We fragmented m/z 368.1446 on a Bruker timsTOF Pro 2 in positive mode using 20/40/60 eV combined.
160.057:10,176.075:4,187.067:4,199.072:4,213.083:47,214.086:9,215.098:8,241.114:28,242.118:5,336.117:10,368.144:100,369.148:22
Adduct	[M+H]+
Neutral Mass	367.1366
Formula	C17H22FN3O3S
Fragments	336.117 C16H19FN3O2S+, 241.114 C15H14FN2+, 215.098 C13H12FN2+, 213.083 C13H10FN2+, 160.057 C10H7FN+
Neutral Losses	CH4O (methanol) to 336.117
Name	N-{1-[6-fluoro-2-(methoxymethyl)quinolin-4-yl]piperidin-4-yl}methanesulfonamide
Smiles	COCc1cc(N2CCC(NS(C)(=O)=O)CC2)c2cc(F)ccc2n1
